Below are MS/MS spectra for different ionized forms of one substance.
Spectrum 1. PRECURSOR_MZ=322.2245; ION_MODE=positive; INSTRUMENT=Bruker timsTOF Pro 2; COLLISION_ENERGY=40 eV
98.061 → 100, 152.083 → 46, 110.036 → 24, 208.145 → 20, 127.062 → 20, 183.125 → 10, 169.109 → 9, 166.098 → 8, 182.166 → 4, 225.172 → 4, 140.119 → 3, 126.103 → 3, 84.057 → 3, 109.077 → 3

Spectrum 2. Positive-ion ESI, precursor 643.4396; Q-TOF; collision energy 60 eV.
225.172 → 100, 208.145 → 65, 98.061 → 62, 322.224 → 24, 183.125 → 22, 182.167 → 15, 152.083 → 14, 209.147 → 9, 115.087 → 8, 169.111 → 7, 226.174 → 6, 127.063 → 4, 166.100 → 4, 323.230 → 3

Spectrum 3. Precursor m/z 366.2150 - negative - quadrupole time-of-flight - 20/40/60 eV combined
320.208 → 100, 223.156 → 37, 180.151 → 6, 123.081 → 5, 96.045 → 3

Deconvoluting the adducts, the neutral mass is 321.2172 from 322.2245 as [M+H]+; 321.2162 from 643.4396 as [2M+H]+; 321.2168 from 366.2150 as [M+HCOO]-.
{"formula": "C16H27N5O2", "fragments": "from the [M+H]+ precursor, 208.145 C11H18N3O+; 183.125 C8H15N4O+; 152.083 C7H10N3O+; 110.036 C4H4N3O+; 98.061 C5H8NO+", "smiles": "CC(C)Cn1ncc(NC(=O)NC2CC(=O)N(C)C2)c1C(C)C", "name": "1-[(3S)-1-methyl-5-oxopyrrolidin-3-yl]-3-[1-(2-methylpropyl)-5-(propan-2-yl)-1H-pyrazol-4-yl]urea"}
